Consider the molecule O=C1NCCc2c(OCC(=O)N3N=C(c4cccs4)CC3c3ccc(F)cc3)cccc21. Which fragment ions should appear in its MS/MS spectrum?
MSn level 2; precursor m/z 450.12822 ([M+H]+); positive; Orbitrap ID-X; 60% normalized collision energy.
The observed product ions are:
151.03232 999 C7H7N2S+
136.03177 453 C8H5FO+
109.04456 410 C7H6F+
110.00569 309 C5H4NS+
109.01041 289 C6H5S+
176.07077 280 C10H10NO2+
230.04410 267 C13H9FNS+
121.04462 231 C8H6F+
245.05493 186 C13H10FN2S+
259.07056 182 C14H12FN2S+
287.06638 148 C15H12FN2OS+
125.02905 146 C6H7NS+
151.06635 132
126.03697 131 C6H8NS+
161.04695 122 C9H7NO2+
112.02121 120 C5H6NS+
133.04451 110 C9H6F+
130.06493 94 C9H8N+
164.05067 80 C9H7FNO+
124.02123 77 C6H6NS+
